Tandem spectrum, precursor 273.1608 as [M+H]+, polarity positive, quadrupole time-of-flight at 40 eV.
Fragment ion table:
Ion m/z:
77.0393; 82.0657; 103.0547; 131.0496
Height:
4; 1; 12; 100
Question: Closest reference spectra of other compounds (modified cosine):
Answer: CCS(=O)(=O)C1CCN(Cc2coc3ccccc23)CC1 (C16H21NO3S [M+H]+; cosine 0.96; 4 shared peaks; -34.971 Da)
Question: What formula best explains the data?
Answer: C16H20N2O2
Question: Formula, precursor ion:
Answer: C16H21N2O2+
Question: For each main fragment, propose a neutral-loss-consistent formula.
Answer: 131.0496 C9H7O+, 103.0547 C8H7+, 77.0393 C6H5+
Question: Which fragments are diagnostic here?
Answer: 77.0393 = phenyl
Question: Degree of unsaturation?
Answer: 8
Question: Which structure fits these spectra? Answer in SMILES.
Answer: CC(=O)NC1CCN(Cc2coc3ccccc23)CC1
